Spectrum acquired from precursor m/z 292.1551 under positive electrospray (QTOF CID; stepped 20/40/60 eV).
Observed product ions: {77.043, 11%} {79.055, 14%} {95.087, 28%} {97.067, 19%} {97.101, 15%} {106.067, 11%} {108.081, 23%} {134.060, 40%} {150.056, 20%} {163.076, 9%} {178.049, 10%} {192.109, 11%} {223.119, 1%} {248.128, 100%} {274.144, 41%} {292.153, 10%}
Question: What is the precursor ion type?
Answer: [M+H]+
Question: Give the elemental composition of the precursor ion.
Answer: C16H22NO4+
Question: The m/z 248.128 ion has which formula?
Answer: C14H18NO3+
Question: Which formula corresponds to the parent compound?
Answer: C16H21NO4
Question: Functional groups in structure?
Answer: carboxylic acid, amide, benzene ring
Question: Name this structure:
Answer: 2-methyl-4-(2,4,5-trimethyloxolane-3-amido)benzoic acid
Question: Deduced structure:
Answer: Cc1cc(NC(=O)C2C(C)OC(C)C2C)ccc1C(=O)O
